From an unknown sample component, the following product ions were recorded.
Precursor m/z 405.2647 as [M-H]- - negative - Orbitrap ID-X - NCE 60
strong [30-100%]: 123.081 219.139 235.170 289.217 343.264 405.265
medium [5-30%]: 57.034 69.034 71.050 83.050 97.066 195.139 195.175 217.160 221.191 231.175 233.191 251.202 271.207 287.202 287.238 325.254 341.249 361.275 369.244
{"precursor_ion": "C24H37O5-", "formula": "C24H38O5", "rdbe": "6", "class": "Steroids and steroid derivatives", "groups": "carboxylic acid; ketone; alcohol; steroid-type tetracycle", "smiles": "CC(CCC(=O)O)C1CCC2C3C(=O)CC4CC(O)CCC4(C)C3CC(O)C12C", "name": "3alpha,12alpha-Dihydroxy-7-ketocholanic acid"}
